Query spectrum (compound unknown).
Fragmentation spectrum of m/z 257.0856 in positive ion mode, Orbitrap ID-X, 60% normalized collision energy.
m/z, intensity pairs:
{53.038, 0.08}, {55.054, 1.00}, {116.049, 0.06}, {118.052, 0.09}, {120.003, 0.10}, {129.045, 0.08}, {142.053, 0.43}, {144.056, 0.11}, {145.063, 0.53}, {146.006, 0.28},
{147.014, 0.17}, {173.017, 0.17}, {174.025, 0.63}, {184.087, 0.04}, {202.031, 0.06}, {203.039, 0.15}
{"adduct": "[M+H]+", "formula": "C13H12N4S", "class": "Indoles", "name": "Rbin-1", "smiles": "C=C(C)CSc1nnc2c(n1)[nH]c1ccccc12"}
